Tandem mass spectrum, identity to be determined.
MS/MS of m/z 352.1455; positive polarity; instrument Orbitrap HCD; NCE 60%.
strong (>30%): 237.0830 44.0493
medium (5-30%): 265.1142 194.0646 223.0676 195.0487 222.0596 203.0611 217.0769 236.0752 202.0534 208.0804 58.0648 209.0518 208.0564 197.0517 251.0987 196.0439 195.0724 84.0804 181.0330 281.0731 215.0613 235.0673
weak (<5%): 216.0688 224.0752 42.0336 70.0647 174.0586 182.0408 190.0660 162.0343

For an [M+H]+ ion, the uncharged species has mass 352.1455 - 1.0073 = 351.1382 Da.
At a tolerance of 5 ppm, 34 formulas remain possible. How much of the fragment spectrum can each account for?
C11H21N5O8 -2.2 ppm, 97%
C17H19F2N3O3 -3.5 ppm, 100%
C12H25N5O3S2 -4.7 ppm, 100%
On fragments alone C17H19F2N3O3 and C12H25N5O3S2 are a draw. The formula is C17H19F2N3O3 (-3.5 ppm, RDBE 9).
Consistent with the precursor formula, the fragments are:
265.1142 C14H15F2N2O+, loss of C3H5NO2
237.0830 C12H11F2N2O+, loss of C5H9NO2
223.0676 C11H9F2N2O+, loss of C6H11NO2
222.0596 C11H8F2N2O+, loss of C6H12NO2
217.0769 C12H10FN2O+, loss of C5H10FNO2
203.0611 C11H8FN2O+, loss of C6H12FNO2
195.0487 C10H7F2NO+, loss of C7H13N2O2
194.0646 C10H8F2N2+, loss of C7H12NO3
44.0493 C2H6N+, loss of C15H14F2N2O3
What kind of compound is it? Quinoline carboxylic acids
Record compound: lomefloxacin [C17H19F2N3O3] CCn1cc(C(=O)O)c(=O)c2cc(F)c(N3CCNC(C)C3)c(F)c21
